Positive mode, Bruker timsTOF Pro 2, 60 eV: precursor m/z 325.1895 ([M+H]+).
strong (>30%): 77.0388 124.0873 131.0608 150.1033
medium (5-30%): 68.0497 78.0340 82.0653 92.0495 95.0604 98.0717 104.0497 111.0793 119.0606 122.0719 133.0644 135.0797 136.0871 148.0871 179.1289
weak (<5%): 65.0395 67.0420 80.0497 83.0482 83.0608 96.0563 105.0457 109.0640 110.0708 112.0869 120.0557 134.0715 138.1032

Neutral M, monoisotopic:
324.1811
Precursor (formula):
C16H21N8+
Which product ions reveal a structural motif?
77.0388 = phenyl
Give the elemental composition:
C16H20N8
rdbe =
11
Substructures:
secondary amine, benzene ring
Structure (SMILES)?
C1C(NCc2nnnn2-c2ccccc2)CCc2nc(CC)nn21
